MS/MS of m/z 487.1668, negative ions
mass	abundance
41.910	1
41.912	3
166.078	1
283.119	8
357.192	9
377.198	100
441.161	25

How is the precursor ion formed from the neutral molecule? [M+HCOO]-
Best-fit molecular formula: C19H27FN4O5S
Structure, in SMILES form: O(C(=O)N1CCCC(C(=O)Nc2cc3c(cc2F)N(C)S(=O)(=O)N3C)C1)C(C)(C)C
Instrument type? Orbitrap ID-X
Collision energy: 20% (normalized)
